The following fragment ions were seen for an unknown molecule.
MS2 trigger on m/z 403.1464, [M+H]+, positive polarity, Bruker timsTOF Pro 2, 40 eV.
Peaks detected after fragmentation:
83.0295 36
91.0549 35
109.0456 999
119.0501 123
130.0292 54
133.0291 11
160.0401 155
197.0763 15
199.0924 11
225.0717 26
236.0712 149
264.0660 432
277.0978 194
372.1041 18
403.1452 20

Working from [M+H]+: M = 403.1464 - 1.0073 = 402.1391 Da.
Only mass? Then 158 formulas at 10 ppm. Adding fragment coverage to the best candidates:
C21H20F2N2O4 0.0 ppm, 100%
C13H22ClF3N6O3 -0.7 ppm, 100%
C17H19FN8OS +1.2 ppm, 100%
C24H19FN2O3 +2.9 ppm, 100%
No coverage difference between C24H19FN2O3 and C21H20F2N2O4 was observed; formula = C24H19FN2O3 (+2.9 ppm, RDBE 16).
Annotated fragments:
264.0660 C16H10NO3+, loss of C8H10FN
130.0292 C8H4NO+, loss of C16H16FNO2
109.0456 C7H6F+, loss of C17H14N2O3; fluorobenzyl
Each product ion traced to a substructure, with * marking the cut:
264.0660 *C(=O)c1cccc(CN2C(=O)c3ccccc3C2=O)c1
130.0292 *c1cccc(C(=O)N(*)C)c1
109.0456 *Cc1cccc(F)c1
Answer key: 3-[(1,3-dioxo-2,3-dihydro-1H-isoindol-2-yl)methyl]-N-[(3-fluorophenyl)methyl]-N-methylbenzamide (C24H19FN2O3); SMILES CN(Cc1cccc(F)c1)C(=O)c1cccc(CN2C(=O)c3ccccc3C2=O)c1
